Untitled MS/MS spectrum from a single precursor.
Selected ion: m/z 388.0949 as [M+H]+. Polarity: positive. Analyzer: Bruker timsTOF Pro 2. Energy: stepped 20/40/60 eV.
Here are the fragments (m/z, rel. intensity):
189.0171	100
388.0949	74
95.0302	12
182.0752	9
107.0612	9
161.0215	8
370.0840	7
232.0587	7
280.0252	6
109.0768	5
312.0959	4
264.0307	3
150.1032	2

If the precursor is [M+H]+, then M = 388.0949 - 1.0073 = 387.0876 Da.
Accurate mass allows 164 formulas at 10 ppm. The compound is C16H16F3N3O3S (+3.0 ppm, 9 rings plus double bonds).
Formulas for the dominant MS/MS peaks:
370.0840 C16H15F3N3O2S+, loss of water (H2O)
312.0959 C14H13F3N3O2+, loss of C2H4OS
280.0252 C10H9F3NO3S+, loss of C6H8N2
182.0752 C8H12N3S+, loss of C8H5F3O3
161.0215 C7H4F3O+, loss of C9H13N3O2S
Fragment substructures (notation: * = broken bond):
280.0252 *N(CCS(*)=O)C(=O)c1ccc(OC(F)(F)F)cc1
161.0215 *c1ccc(OC(F)(F)F)cc1
Structure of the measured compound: 3-(1-methyl-1H-pyrazol-4-yl)-4-[4-(trifluoromethoxy)benzoyl]-1lambda4-thiomorpholin-1-one, C16H16F3N3O3S, C1CS(=O)CC(c2cnn(C)c2)N1C(=O)c1ccc(OC(F)(F)F)cc1.
